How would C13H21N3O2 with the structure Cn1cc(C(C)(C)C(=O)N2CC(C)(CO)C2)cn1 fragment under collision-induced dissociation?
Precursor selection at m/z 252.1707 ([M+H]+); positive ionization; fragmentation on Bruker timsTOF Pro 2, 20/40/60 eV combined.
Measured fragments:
83.061 ... 9, 95.061 ... 11, 102.092 ... 5, 123.092 ... 100, 142.123 ... 9, 252.171 ... 43
Collision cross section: 157.3
